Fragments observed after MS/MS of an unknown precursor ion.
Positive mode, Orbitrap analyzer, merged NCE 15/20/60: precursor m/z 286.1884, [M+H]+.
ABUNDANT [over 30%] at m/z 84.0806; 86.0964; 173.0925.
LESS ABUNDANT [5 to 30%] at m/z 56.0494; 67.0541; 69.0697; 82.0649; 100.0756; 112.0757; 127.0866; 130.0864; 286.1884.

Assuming [M+H]+, subtracting the adduct gives 286.1884 - 1.0073 = 285.1811 Da for the neutral.
Searched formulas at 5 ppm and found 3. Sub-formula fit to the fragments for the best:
C9H24FN5O4 -0.4 ppm, 13%
C12H23N5O3 +3.6 ppm, 100%
C10H25F2N5S +4.4 ppm, 75%
Second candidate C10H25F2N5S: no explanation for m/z 127.0866. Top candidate C12H23N5O3: C6H11N2O+.
Consensus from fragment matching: C12H23N5O3 (+3.6 ppm error, RDBE 4).
The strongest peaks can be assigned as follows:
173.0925 C7H13N2O3+, loss of C5H11N3
130.0864 C6H12NO2+, loss of C6H12N4O
127.0866 C6H11N2O+, loss of C6H13N3O2
112.0757 C6H10NO+, loss of C6H14N4O2
100.0756 C5H10NO+, loss of C7H14N4O2
86.0964 C5H12N+, loss of C7H12N4O3
84.0806 C5H10N+, loss of C7H14N4O3
69.0697 C5H9+, loss of C7H15N5O3
56.0494 C3H6N+, loss of C9H18N4O3
Observed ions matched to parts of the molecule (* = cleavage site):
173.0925 *C(=O)NCCCCC(N)C(=O)O
130.0864 *CCCCC(N)C(=O)O
112.0757 *CCCCC(N)C(*)=O
86.0964 *CCCCC(*)N
The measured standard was DiZPK (C12H23N5O3), SMILES CC1(CCCNC(=O)NCCCCC(N)C(=O)O)N=N1.
